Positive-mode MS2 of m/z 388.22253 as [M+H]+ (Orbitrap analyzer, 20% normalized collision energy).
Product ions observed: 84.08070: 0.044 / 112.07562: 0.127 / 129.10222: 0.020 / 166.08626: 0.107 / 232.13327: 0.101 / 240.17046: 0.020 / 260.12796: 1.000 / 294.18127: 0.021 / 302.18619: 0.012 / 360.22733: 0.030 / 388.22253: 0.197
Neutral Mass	387.2158
Fragments	260.12796 C15H18NO3+, 232.13327 C14H18NO2+, 166.08626 C9H12NO2+, 112.07562 C6H10NO+, 84.08070 C5H10N+
Diagnostic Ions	84.08070 = tetrahydropyridinium (piperidine type)
Formula	C21H29N3O4
Rdbe	9
Smiles	CC1(C)C(=O)NCCN1C(=O)C1CCCN(C(=O)CCOc2ccccc2)C1
